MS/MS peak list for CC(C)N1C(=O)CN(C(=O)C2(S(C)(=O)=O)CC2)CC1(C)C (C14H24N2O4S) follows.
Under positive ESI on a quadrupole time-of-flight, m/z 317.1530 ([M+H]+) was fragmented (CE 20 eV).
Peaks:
317.154 999 C14H25N2O4S+
258.080 903 C11H16NO4S+
230.085 647 C10H16NO3S+
147.012 182 C5H7O3S+
275.107 173 C11H19N2O4S+
84.082 105 C5H10N+
153.139 45 C9H17N2+
299.140 32
Collision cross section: 168.0
